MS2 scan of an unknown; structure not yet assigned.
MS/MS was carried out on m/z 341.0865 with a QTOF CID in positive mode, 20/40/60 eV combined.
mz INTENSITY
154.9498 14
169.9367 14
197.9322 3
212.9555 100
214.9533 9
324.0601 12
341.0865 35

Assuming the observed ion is [M+H]+, M is 341.0865 - 1.0073 = 340.0792 Da.
Allowing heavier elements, C15H21BrN2O2 fits at +1.7 ppm (RDBE 6).
Fragments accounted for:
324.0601 C15H19BrNO2+, loss of ammonia (H3N)
212.9555 C8H6BrO2+, loss of C7H16N2
169.9367 C6H3BrO+, loss of C9H19N2O
154.9498 C6H4Br+, loss of C9H18N2O2
Identified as 1-[1-(4-bromo-2-methoxybenzoyl)piperidin-3-yl]ethan-1-amine (C15H21BrN2O2); SMILES: N1(C(=O)c2ccc(Br)cc2OC)CCCC(C(C)N)C1
